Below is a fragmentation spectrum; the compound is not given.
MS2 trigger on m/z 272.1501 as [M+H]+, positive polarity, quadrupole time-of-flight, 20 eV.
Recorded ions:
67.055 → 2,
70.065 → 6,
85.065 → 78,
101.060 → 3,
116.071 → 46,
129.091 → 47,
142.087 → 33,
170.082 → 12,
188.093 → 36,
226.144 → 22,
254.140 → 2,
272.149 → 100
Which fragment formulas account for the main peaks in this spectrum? 226.144 C12H20NO3+; 188.093 C8H14NO4+; 170.082 C8H12NO3+; 142.087 C7H12NO2+; 129.091 C7H13O2+; 116.071 C5H10NO2+; 85.065 C5H9O+; 70.065 C4H8N+. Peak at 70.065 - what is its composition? C4H8N+. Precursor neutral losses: CH2O2 (formic acid (or H2O + CO)) to 226.144. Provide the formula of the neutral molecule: C13H21NO5. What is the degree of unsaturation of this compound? 4. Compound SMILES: CC(OCC1CCCO1)C(=O)N1CCCC1C(=O)O.
